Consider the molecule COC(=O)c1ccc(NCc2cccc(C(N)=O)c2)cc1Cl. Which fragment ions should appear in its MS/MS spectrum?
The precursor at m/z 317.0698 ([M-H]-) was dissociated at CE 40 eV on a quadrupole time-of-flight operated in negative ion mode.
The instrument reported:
(120.046, 367)  (168.994, 45)  (184.015, 999)  (184.022, 256).
CCS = 177.5
